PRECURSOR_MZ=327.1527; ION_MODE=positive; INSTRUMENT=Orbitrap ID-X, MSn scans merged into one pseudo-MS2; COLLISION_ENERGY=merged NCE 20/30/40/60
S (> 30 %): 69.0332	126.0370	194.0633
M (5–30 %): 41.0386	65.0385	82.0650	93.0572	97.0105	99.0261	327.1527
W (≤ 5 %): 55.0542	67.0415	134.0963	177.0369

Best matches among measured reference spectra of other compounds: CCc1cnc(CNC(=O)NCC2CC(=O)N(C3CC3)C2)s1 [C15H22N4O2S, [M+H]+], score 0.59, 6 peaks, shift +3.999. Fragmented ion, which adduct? [M+H]+. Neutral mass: 326.1453. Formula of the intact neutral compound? C19H22N2OS. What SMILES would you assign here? O=C(NCC(c1ccsc1)N1CCc2ccccc2C1)C1CC1.
